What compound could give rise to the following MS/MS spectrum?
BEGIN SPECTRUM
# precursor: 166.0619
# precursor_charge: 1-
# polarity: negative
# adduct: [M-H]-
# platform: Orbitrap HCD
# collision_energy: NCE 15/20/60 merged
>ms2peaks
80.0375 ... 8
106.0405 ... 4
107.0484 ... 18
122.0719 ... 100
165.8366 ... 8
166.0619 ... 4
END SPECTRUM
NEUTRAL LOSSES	CO2 (carbon dioxide) to 122.0719
FORMULA	C7H9N3O2
SMILES	O=C(O)C1Cc2nc[nH]c2CN1
NAME	Spinacine
